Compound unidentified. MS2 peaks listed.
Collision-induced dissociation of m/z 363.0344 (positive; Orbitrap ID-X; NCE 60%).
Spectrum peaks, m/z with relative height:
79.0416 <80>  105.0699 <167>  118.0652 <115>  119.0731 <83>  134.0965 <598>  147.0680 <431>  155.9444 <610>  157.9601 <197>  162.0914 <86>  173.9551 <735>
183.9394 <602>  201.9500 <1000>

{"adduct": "[M+H]+", "formula": "C16H15BrN2O3", "smiles": "Cc1cccc(N(C)C(=O)COC(=O)c2cncc(Br)c2)c1"}
